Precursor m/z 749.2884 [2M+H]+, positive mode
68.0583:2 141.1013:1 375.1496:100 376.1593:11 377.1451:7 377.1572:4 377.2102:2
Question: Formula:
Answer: C18H22N4O3S
Question: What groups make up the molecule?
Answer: amide, methoxy, furan, pyrazole, thiazole
Question: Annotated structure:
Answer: o1c(C)ccc1-c1nc(C)c(C(=O)NCc2c(CC)nn(C)c2OC)s1
Question: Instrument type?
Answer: Bruker timsTOF Pro 2
Question: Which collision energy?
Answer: 20 eV
Question: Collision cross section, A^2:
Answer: 279.4
